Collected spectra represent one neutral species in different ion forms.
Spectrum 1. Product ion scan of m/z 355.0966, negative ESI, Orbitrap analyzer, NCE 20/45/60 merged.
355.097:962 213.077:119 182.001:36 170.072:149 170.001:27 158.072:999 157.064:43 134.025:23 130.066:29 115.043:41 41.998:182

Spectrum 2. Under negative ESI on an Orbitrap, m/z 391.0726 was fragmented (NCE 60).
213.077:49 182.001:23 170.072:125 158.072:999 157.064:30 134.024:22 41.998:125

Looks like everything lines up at 356.1039 from 355.0966 as [M-H]-; 356.1032 from 391.0726 as [M+Cl]- neutral.
formula: C18H17ClN4O2
fragments: from the [M+Cl]- precursor, 213.077 C11H9N4O-; 170.072 C10H8N3-; 158.072 C9H8N3-; 157.064 C9H7N3-; 41.998 CNO-
smiles: O(C)c1cc(Cl)cc(C(=O)NCCc2nc(-c3ccccc3)n[nH]2)c1
